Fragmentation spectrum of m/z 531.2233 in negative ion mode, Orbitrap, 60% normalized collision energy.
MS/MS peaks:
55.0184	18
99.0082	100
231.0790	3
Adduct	[M-H]-
Candidate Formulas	C28H36O10 (-0.5 ppm), C21H39ClF6N2O2S (-3.6 ppm), C17H37F4N4O8P (+3.9 ppm), C13H36F3N10O5PS (+4.7 ppm); 191 CHNOPSFCl formulas within 5 ppm
Formula	C28H36O10
Fragments	99.0082 C4H3O3-, 55.0184 C3H3O-
Name	Dehydroandrographolide succinate
Smiles	C=C1CCC2C(C)(COC(=O)CCC(=O)O)C(OC(=O)CCC(=O)O)CCC2(C)C1C=CC1=CCOC1=O
